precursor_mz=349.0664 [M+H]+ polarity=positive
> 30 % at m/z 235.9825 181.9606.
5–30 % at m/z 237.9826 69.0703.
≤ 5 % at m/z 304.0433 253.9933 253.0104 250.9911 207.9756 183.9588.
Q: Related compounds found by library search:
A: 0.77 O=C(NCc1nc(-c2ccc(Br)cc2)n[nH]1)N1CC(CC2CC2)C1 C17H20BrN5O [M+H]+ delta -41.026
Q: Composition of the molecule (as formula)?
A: C15H17BrN4O
Q: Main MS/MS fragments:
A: 253.0104 C9H10BrN4+, 235.9825 C9H7BrN3+, 69.0703 C5H9+
Q: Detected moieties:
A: amide; benzene ring; aryl bromide
Q: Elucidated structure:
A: CC1(C(=O)NCc2nc(-c3ccc(Br)cc3)n[nH]2)CCC1
Q: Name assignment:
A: N-{[3-(4-bromophenyl)-1H-1,2,4-triazol-5-yl]methyl}-1-methylcyclobutane-1-carboxamide
Q: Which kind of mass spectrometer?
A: Bruker timsTOF Pro 2
Q: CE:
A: 40 eV
Q: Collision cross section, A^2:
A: 179.2
